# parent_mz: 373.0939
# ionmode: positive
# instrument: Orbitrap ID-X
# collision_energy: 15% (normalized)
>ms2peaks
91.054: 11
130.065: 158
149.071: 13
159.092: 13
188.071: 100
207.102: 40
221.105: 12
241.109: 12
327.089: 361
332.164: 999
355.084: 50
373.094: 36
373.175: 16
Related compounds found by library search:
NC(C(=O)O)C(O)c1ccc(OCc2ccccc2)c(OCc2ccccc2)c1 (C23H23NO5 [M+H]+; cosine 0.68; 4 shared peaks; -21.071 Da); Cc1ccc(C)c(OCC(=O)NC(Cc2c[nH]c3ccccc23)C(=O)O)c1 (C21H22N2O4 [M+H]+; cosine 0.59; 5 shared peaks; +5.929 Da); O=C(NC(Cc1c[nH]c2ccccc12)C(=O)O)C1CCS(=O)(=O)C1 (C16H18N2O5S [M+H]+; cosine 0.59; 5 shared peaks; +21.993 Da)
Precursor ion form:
[M+H]+
Monoisotopic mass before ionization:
372.0877
Formula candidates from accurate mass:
C15H21ClF3O3P (-0.7 ppm), C12H13F5N4O4 (+2.5 ppm), C19H17ClN2O4 (-2.9 ppm), C14H14F2N4O6 (-4.1 ppm), C12H23Cl2N4O3P (-5.0 ppm); 77 CHNOPSFCl formulas within 5 ppm
What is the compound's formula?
C19H17ClN2O4
What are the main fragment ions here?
355.084 C19H16ClN2O3+; 327.089 C18H16ClN2O2+; 188.071 C11H10NO2+; 130.065 C9H8N+
Which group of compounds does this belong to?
Carboxylic acids and derivatives / Amino acids, peptides, and analogues
Structural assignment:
O=C(COc1ccc(Cl)cc1)NC(Cc1c[nH]c2ccccc12)C(=O)O
